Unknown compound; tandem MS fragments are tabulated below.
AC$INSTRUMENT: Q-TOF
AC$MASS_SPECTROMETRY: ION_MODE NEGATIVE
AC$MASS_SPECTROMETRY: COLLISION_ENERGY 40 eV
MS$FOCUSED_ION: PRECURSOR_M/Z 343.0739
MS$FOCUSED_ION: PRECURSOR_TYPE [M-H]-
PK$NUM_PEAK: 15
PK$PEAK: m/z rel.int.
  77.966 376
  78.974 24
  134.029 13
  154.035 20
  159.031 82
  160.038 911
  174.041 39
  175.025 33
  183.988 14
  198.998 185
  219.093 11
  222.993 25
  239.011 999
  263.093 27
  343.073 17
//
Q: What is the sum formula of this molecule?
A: C15H15F3N2O2S
Q: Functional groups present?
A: aniline nitrogen, sulfonamide, benzene ring, trifluoromethyl
Q: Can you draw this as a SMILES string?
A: Cc1ccccc1CNc1ccc(S(N)(=O)=O)c(C(F)(F)F)c1
